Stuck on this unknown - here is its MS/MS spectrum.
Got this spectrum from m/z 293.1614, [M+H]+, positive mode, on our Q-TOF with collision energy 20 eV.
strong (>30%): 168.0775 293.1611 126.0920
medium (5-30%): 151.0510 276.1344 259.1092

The [M+H]+ assignment implies a neutral mass of 293.1614 - 1.0073 = 292.1541 Da.
10 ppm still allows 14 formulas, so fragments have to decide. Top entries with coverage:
C14H20N4O3 +2.0 ppm, 96%
C12H22F2N4S +2.7 ppm, 85%
C12H25N2O4P -3.7 ppm, 85%
C9H21ClN8O +4.9 ppm, 96%
Parsimony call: C14H20N4O3 (+2.0 ppm, RDBE 7) beats C9H21ClN8O, which covers the fragments equally but needs more heteroatom kinds.
Observed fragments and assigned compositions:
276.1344 C14H18N3O3+, loss of ammonia (H3N)
259.1092 C14H15N2O3+, loss of H6N2
168.0775 C7H10N3O2+, loss of C7H11NO
151.0510 C7H7N2O2+, loss of C7H14N2O
126.0920 C7H12NO+, loss of C7H9N3O2
Interpreted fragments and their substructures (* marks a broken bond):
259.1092 *C(=O)c1cc(NC(=O)C2CCCC(*)C2)cnc1OC
168.0775 *Nc1cnc(OC)c(C(N)=O)c1
151.0510 *c1cnc(OC)c(C(N)=O)c1
126.0920 *C(=O)C1CCCC(N)C1
So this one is 5-(3-aminocyclohexaneamido)-2-methoxypyridine-3-carboxamide, C14H20N4O3, with SMILES COc1ncc(NC(=O)C2CCCC(N)C2)cc1C(N)=O.
